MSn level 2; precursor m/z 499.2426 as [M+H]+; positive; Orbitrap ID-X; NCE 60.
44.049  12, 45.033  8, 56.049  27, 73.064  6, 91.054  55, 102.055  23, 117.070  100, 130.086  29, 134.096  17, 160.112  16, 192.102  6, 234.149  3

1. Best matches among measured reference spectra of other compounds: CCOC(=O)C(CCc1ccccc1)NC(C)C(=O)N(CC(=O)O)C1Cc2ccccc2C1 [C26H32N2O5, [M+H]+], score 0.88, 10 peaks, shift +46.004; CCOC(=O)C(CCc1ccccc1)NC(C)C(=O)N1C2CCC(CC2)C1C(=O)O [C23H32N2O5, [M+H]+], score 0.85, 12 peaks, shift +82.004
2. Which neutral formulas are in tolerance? C39H30 (+1.1 ppm), C31H34N2O2S (+2.5 ppm), C27H34N2O7 (-2.6 ppm); 120 CHNOPSFCl formulas within 5 ppm
3. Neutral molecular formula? C27H34N2O7
4. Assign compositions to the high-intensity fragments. 130.086 C6H12NO2+, 117.070 C9H9+, 102.055 C4H8NO2+, 91.054 C7H7+, 56.049 C3H6N+
5. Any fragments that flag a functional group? 91.054 = benzyl/tropylium
6. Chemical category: Amino acids, peptides, and analogues
7. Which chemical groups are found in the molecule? carboxylic acid; ester; amide; methoxy; secondary amine; benzene ring
8. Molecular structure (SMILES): CCOC(=O)C(CCc1ccccc1)NC(C)C(=O)N1Cc2cc(OC)c(OC)cc2CC1C(=O)O
9. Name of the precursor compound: Moexipril
